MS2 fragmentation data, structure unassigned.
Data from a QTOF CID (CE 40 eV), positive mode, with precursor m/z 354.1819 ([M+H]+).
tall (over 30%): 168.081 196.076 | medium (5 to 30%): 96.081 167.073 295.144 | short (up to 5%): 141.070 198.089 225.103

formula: C20H23N3O3
groups: amide; alcohol; benzene ring; pyridine; piperidine
smiles: Cc1cccc(-c2cncc(C(=O)N3CCCC(O)(CC(N)=O)C3)c2)c1
